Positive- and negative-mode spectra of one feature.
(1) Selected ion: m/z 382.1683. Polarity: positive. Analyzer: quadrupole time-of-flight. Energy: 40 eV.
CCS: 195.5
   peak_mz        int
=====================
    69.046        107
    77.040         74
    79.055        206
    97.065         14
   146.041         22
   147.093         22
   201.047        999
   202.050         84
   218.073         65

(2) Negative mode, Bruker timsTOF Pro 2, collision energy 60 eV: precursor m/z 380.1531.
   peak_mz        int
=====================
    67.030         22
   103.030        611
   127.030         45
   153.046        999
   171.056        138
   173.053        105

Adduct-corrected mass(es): 381.1610 from 382.1683 as [M+H]+, 381.1604 from 380.1531 as [M-H]-.
{"formula": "C20H20FN5O2", "fragments": "from the [M+H]+ precursor, 218.073 C11H9FN3O+, 201.047 C11H6FN2O+, 69.046 C3H5N2+", "smiles": "C1(NC(=O)c2ccc(-c3cncnc3)cc2F)CC(Cn2cccn2)CC1O"}
